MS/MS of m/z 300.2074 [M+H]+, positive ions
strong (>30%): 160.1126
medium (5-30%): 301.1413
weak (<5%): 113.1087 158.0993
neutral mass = 299.1998
formula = C18H25N3O
precursor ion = C18H26N3O+
fragments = 160.1126 C11H14N+
groups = aniline nitrogen, benzene ring
smiles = CC(C)CCc1noc(CNc2cccc3c2CCCC3)n1
instrument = Bruker timsTOF Pro 2
collision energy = 20 eV
ccs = 182.9
